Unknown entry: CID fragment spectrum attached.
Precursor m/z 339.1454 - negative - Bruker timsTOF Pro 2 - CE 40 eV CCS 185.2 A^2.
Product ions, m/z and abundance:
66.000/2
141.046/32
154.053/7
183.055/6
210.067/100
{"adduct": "[M-H]-", "neutral_mass": "340.1535", "precursor_ion": "C18H19N4O3-", "fragments": "210.067 C12H8N3O-; 183.055 C11H7N2O-; 154.053 C7H8NO3-; 141.046 C9H5N2-", "formula": "C18H20N4O3", "rdbe": "11", "groups": "amide, lactam, methoxy, benzene ring, pyrazole", "name": "5-{2-[3-(methoxymethyl)azetidin-1-yl]-2-oxoethyl}-1-phenyl-1H,4H,5H,6H-pyrrolo[3,4-c]pyrazol-4-one", "smiles": "COCC1CN(C(=O)CN2Cc3c(cnn3-c3ccccc3)C2=O)C1"}
